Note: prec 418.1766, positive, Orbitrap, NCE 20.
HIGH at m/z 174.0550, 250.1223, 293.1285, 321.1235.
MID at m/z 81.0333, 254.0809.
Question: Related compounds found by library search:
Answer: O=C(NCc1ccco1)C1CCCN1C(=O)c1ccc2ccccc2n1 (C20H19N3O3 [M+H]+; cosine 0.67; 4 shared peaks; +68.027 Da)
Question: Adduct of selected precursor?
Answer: [M+H]+
Question: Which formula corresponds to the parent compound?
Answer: C24H23N3O4
Question: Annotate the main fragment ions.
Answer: 321.1235 C19H17N2O3+; 293.1285 C18H17N2O2+; 254.0809 C15H12NO3+; 174.0550 C10H8NO2+; 81.0333 C5H5O+
Question: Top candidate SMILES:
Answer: COc1ccc2cc(C(=O)NC(Cc3ccccc3)C(=O)NCc3ccco3)[nH]c2c1
